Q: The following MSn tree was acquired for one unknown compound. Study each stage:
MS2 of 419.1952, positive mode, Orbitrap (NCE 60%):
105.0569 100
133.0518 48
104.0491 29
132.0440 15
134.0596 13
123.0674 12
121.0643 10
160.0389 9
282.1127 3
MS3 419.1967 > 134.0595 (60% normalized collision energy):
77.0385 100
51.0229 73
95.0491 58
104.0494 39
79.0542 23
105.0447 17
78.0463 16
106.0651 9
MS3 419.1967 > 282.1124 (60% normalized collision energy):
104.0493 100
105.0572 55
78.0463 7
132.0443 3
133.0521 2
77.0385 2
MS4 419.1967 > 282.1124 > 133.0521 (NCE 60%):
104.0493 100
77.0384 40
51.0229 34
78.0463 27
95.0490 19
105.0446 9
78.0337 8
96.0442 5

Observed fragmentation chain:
C25H27N2O4+ -(C17H19NO3)-> C8H8NO+
C25H27N2O4+ -(C8H11NO)-> C17H16NO3+ -(C9H9O2)-> C8H7NO+
1. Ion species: [M+H]+
2. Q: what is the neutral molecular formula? C25H26N2O4
3. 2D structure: c1(NC(=O)COc2c(C)cccc2C)cccc(C(=O)Nc2ccccc2OCC)c1
